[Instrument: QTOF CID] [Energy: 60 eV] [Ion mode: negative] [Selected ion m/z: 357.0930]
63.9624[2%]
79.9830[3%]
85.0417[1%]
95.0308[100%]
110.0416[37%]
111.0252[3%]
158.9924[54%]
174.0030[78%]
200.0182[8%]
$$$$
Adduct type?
[M-H]-
Which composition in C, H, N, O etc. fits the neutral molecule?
C15H19FN2O5S
Q: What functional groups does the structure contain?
carboxylic acid; amide; sulfonamide; benzene ring; aryl fluoride
Structure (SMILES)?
C1CCC1(CC(=O)O)NC(=O)C(C)NS(=O)(=O)c1ccc(F)cc1
